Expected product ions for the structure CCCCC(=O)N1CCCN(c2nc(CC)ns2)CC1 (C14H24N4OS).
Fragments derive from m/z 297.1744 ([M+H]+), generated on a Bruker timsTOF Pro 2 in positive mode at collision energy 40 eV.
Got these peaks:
strong (>30%): 170.0757 213.1178
medium (5-30%): 99.0927 101.0175 113.0177 115.0337 141.0492 142.0450 156.0598 158.0755 185.0864
weak (<5%): 84.0818 85.0658 88.0225 125.0951 126.1033 130.0443 131.0645 139.0334 169.0805
